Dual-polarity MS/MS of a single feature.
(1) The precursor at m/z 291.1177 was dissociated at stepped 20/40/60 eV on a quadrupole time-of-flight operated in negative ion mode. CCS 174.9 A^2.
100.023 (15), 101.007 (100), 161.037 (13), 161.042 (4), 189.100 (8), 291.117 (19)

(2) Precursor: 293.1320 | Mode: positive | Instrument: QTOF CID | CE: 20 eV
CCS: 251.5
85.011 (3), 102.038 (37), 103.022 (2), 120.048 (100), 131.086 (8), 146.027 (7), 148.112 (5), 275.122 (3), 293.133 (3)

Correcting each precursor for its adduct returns 292.1250 from 291.1177 as [M-H]-; 292.1247 from 293.1320 as [M+H]+.
Formula: C15H20N2O2S
Fragments: from the [M+H]+ precursor, 148.112 C10H14N+; 146.027 C5H8NO2S+; 131.086 C10H11+; 120.048 C4H10NOS+; 102.038 C4H8NS+
Smiles: CC1c2ccccc2CC1NC(=O)NC1CCS(=O)C1
